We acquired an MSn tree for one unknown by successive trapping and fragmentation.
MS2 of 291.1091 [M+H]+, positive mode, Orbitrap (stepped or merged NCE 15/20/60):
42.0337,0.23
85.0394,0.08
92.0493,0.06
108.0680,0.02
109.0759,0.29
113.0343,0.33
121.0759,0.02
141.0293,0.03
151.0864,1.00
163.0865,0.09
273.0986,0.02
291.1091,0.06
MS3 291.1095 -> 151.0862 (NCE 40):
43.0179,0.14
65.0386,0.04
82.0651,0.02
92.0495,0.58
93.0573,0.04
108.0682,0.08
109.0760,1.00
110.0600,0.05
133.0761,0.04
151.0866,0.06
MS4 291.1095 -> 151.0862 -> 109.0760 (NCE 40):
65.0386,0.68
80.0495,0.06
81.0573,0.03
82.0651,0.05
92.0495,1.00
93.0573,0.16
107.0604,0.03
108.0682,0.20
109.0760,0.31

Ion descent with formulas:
C13H15N4O4+ -(C5H4N2O3)-> C8H11N2O+ -(C2H2O)-> C6H9N2+
Q: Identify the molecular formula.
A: C13H14N4O4
Q: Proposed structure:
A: CC(=O)Nc1ccc(NC(=O)CN2CC(=O)NC2=O)cc1
